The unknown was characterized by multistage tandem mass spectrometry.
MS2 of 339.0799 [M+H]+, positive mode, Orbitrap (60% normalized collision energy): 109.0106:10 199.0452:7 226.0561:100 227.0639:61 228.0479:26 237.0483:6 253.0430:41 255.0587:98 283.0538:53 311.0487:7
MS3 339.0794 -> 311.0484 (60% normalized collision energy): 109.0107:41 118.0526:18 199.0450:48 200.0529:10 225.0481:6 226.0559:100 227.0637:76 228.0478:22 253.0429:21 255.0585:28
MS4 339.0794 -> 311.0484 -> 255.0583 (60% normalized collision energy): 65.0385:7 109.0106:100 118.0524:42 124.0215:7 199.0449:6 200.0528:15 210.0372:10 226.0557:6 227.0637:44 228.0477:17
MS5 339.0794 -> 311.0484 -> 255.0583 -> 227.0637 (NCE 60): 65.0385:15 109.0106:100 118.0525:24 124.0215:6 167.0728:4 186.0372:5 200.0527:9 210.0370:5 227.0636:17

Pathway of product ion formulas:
C18H15N2O3S+ -(C2H4)-> C16H11N2O3S+ -(C2O2)-> C14H11N2OS+ -(CO)-> C13H11N2S+
1. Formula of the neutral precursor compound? C18H14N2O3S
2. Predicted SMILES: O=C(Nc1ccc(-c2nc3ccccc3s2)cc1)C1=COCCO1
